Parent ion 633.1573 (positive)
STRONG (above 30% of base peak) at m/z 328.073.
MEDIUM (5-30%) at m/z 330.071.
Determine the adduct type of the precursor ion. [2M+Na]+. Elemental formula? C14H15N3O3S. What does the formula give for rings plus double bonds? 9. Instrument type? Bruker timsTOF Pro 2. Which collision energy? stepped 20/40/60 eV. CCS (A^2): 253.8.
